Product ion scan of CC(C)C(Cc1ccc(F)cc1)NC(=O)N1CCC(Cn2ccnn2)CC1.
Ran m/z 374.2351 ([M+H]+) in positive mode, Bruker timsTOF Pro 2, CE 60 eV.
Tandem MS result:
69.069 : 4%; 77.038 : 3%; 79.054 : 5%; 81.069 : 7%; 96.080 : 5%; 97.040 : 35%; 98.096 : 100%; 109.045 : 32%
Ion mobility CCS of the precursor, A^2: 182.3
